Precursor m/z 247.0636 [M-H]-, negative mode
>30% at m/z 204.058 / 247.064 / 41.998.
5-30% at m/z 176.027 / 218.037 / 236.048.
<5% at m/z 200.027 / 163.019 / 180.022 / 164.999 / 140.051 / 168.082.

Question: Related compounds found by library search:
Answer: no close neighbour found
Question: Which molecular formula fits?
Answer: C13H13ClN2O
Question: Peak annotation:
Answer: 218.037 C12H9ClNO-, 204.058 C12H11ClN-, 176.027 C10H7ClN-, 41.998 CNO-
Question: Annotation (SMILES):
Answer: NC(=O)C1CCCc2c1[nH]c1ccc(Cl)cc21
Question: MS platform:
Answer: Orbitrap ID-X, MSn scans merged into one pseudo-MS2
Question: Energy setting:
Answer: stepped or merged NCE 20/30/40/60
